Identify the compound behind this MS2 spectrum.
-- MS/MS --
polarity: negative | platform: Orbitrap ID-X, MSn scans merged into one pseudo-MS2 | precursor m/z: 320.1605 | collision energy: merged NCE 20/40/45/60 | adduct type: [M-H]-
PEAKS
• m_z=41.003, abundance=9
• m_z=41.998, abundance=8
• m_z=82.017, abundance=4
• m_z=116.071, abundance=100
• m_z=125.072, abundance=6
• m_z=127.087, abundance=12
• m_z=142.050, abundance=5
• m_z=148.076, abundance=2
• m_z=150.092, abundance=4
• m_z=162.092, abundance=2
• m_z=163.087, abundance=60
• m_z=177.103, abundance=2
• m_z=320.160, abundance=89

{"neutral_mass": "321.1689", "precursor_ion": "C16H22N3O4-", "fragments": "163.087 C9H11N2O-; 116.071 C5H10NO2-; 41.003 C2HO-", "diagnostic_ions": "41.998 = cyanate", "formula": "C16H23N3O4", "rdbe": "7", "groups": "carboxylic acid; amide", "name": "3-Methyl-2-(2-(3-oxo-2H,3H,5H,6H,7H,8H,9H-cyclohepta(C)pyridazin-2-YL)acetamido)butanoic acid", "smiles": "C1CCCCc2nn(CC(=O)NC(C(=O)O)C(C)C)c(=O)cc21"}
